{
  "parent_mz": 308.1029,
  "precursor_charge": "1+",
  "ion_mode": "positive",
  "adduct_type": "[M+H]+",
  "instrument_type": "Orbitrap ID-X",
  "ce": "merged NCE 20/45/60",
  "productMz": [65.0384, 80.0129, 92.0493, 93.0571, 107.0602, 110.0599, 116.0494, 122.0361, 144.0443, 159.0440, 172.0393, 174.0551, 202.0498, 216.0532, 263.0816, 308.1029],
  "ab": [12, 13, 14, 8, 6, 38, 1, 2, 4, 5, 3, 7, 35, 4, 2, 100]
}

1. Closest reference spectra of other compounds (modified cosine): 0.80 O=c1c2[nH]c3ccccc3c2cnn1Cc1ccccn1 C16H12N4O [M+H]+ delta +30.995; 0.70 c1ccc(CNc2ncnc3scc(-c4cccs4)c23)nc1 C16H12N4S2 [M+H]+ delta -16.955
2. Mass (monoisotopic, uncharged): 307.0957
3. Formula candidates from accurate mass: C17H13N3O3 (-0.2 ppm), C9H14F5N3O3 (+0.3 ppm), C7H19F2N5O2S2 (+2.6 ppm), C10H19ClN5O2P (-2.8 ppm), C12H13F4N3O2 (+4.0 ppm); 22 CHNOPSFCl formulas within 5 ppm
4. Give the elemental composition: C17H13N3O3
5. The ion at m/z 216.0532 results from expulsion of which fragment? C6H6N
6. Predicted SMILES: O=c1ccc(-c2ccc3c(c2)OCO3)nn1Cc1cccnc1
